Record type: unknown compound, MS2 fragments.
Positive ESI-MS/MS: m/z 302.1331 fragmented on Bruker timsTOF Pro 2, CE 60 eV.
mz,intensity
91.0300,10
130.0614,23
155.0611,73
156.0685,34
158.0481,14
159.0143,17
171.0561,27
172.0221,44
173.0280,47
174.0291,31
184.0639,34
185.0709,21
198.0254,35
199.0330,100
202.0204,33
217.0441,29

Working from [M+H]+: M = 302.1331 - 1.0073 = 301.1258 Da.
10 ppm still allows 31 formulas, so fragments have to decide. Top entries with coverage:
C16H19N3OS +3.1 ppm, 80%
C8H23N5O3S2 +5.3 ppm, 76%
C9H16FN9S +8.2 ppm, 56%
Result: C16H19N3OS explains the most MS/MS signal at +3.1 ppm, RDBE 9.
Fragment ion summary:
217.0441 C11H9N2OS+, loss of C5H11N
202.0204 C10H6N2OS+, loss of C6H14N
199.0330 C11H7N2S+, loss of C5H13NO
198.0254 C11H6N2S+, loss of C5H14NO
185.0709 C11H9N2O+, loss of C5H11NS
173.0280 C10H7NS+, loss of C6H13N2O
172.0221 C10H6NS+, loss of C6H14N2O
171.0561 C10H7N2O+, loss of C6H13NS
159.0143 C9H5NS+, loss of C7H15N2O
Fragment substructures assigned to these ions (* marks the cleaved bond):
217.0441 *C(=O)Nc1cccnc1-c1ccc(C)s1
202.0204 *C(=O)Nc1cccnc1-c1ccc(*)s1
173.0280 *c1cccnc1-c1ccc(C)s1
172.0221 *c1cccnc1-c1ccc(C)s1
These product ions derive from c1ccnc(-c2ccc(C)s2)c1NC(=O)N(CC)C1CC1, molecular formula C16H19N3OS.
